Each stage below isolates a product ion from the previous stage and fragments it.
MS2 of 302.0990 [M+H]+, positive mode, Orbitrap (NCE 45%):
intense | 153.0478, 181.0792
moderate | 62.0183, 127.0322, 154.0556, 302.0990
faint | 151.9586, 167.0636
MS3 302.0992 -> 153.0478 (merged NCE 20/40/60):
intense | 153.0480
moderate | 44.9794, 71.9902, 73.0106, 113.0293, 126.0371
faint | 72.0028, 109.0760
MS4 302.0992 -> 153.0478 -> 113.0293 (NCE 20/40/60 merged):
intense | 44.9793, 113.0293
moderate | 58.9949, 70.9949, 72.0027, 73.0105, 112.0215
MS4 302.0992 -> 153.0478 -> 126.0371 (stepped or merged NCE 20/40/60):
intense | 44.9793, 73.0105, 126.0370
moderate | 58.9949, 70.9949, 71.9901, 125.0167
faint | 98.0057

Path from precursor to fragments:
C12H20N3O2S2+ -(C5H11NO2S)-> C7H9N2S+ -(C2H2N)-> C5H7NS+
C12H20N3O2S2+ -(C5H11NO2S)-> C7H9N2S+ -(CHN)-> C6H8NS+
- What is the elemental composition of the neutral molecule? C12H19N3O2S2
- What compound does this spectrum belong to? N-[1-(5-methyl-1,3-thiazol-2-yl)piperidin-3-yl]cyclopropanesulfonamide
- Give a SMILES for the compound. s1c(C)cnc1N1CCCC(NS(=O)(=O)C2CC2)C1
